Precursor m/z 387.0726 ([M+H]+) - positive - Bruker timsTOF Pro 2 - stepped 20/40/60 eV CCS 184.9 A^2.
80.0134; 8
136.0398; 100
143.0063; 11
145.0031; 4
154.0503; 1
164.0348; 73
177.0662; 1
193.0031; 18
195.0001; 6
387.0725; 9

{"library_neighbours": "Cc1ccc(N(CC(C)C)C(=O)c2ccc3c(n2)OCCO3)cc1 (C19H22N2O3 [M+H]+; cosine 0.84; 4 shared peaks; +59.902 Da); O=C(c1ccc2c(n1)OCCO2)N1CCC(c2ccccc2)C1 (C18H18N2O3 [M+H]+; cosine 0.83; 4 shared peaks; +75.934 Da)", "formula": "C17H14ClF3N2O3", "groups": "amide, benzene ring, pyridine, trifluoromethyl, aryl chloride", "smiles": "C1COc2ccc(C(=O)N(C)C(c3ccc(Cl)cc3)C(F)(F)F)nc2O1"}
